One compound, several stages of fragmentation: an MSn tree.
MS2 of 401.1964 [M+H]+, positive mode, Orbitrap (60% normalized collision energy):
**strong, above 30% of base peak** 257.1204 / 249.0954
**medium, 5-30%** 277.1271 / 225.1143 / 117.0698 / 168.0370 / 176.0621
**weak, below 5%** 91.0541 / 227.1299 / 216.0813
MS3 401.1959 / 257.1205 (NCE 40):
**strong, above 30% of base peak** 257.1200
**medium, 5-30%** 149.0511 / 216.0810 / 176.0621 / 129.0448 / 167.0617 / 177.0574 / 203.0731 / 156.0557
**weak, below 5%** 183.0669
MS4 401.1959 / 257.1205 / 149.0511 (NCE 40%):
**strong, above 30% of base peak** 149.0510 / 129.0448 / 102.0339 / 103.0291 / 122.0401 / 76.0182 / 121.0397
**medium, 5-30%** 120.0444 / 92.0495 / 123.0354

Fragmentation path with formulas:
C22H24F3N4+, minus C8H10F2 gives C14H14FN4+
{"formula": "C22H23F3N4", "smiles": "FC(F)(F)c1c(N2CCC(c3ccccc3)CC2)ccn2c(CC3CC3)nnc12"}
